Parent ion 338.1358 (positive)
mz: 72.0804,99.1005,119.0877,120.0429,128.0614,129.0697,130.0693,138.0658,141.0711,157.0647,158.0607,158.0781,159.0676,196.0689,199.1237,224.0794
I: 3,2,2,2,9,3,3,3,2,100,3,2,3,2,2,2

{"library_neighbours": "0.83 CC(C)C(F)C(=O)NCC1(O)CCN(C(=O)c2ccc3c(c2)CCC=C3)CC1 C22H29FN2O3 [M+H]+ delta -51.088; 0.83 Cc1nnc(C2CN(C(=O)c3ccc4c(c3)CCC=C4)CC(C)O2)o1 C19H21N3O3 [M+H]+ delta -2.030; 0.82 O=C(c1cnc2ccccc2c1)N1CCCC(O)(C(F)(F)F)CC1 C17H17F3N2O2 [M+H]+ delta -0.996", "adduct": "[M+Na]+", "formula": "C18H21NO4", "smiles": "CC(C)(CC(=O)O)CC(=O)NC(c1ccccc1)c1ccco1", "instrument": "Bruker timsTOF Pro 2", "collision_energy": "40 eV", "ccs": "177.9"}
